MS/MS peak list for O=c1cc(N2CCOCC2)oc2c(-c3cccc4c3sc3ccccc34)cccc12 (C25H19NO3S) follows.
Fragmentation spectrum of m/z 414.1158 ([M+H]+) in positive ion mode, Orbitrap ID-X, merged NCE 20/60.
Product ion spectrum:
major [>30%]: 112.0755 / 247.0582 / 303.0484 / 414.1163 [C25H20NO3S+]
moderate [5-30%]: 68.0128 / 68.0493 [C4H6N+] / 70.0285 [C3H4NO+] / 84.0805 / 94.0285 / 138.0548 / 258.0504 / 259.0582 / 260.0660 / 275.0532 / 343.0788 / 370.0906 [C23H16NO2S+]
minor [<5%]: 56.0494 [C3H6N+] / 274.0454 / 287.0532 / 329.0642 [C21H13O2S+]
